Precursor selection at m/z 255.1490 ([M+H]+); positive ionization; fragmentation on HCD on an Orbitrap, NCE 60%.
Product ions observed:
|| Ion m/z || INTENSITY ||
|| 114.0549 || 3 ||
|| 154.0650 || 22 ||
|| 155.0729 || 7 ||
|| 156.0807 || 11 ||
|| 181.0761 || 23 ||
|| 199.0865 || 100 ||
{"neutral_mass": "254.1419", "precursor_ion": "C16H19N2O+", "fragments": "199.0865 C12H11N2O+, 181.0761 C12H9N2+, 156.0807 C11H10N+, 155.0729 C11H9N+, 154.0650 C11H8N+", "neutral_losses": "C4H8 (butene) to 199.0865", "formula": "C16H18N2O", "rdbe": "9", "groups": "amide, benzene ring, pyridine", "smiles": "C(=O)(NC(C)(C)C)c1cccc(-c2ccncc2)c1"}
